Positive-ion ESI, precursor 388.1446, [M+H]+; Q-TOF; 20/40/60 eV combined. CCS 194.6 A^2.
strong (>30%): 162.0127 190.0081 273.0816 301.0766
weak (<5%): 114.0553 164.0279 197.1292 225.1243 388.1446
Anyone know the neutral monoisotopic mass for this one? 387.1365
Proposed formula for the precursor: C18H22N5O3S+
Which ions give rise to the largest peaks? 301.0766 C14H13N4O2S+; 273.0816 C13H13N4OS+; 190.0081 C8H4N3OS+; 162.0127 C7H4N3S+; 114.0553 C5H8NO2+
Determine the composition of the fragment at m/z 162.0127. C7H4N3S+
List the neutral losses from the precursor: C4H9NO (morpholine) to 301.0766
Formula: C18H21N5O3S
Double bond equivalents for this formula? 11
Detected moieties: amide, piperidine, morpholine, thiazole, pyrimidine
Structure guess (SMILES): C1CN(C(=O)C2CCCCN2C(=O)c2cnc(-c3ncccn3)s2)CCO1
